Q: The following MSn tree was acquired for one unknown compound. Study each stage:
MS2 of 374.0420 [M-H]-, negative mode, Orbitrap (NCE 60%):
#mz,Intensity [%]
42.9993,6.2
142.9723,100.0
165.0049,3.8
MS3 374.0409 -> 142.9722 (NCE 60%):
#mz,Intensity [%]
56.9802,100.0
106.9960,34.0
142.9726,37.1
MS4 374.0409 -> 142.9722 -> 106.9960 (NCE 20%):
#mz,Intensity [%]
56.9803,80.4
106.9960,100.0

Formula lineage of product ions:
C19H14ClFNO2S- -(C13H10FNO2)-> C6H4ClS- -(ClH)-> C6H3S-
- Composition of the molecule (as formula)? C19H15ClFNO2S
- Write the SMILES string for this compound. c1cc(Cl)ccc1Sc1c2n(c3cc(F)ccc13)CCC2CC(=O)O
